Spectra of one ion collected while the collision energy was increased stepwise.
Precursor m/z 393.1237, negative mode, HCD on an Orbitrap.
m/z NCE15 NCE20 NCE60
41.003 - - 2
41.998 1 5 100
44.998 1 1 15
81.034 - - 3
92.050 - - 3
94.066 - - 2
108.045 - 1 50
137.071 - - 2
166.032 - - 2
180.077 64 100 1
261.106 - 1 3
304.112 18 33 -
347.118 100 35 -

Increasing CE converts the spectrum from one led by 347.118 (C16H19N4O3S-) to one led by 41.998 (CNO-).
{"adduct": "[M+HCOO]-", "fragments": "347.118 C16H19N4O3S-, 180.077 C8H10N3O2-, 41.998 CNO-", "formula": "C16H20N4O3S", "smiles": "CC(Cc1ccsc1)NC(=O)NCc1cn(C2CC2)c(=O)[nH]c1=O"}
